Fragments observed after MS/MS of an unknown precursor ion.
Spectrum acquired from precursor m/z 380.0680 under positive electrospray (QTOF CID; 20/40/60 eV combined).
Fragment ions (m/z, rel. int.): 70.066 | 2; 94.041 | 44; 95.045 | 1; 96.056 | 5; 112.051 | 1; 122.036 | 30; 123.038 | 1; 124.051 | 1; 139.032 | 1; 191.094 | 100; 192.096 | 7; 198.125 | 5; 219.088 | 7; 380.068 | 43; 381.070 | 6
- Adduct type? [M+H]+
- Neutral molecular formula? C16H15Cl2N5O2
- Elucidated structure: Nc1nccnc1C(=O)N1CCCC1C(=O)Nc1cc(Cl)cc(Cl)c1
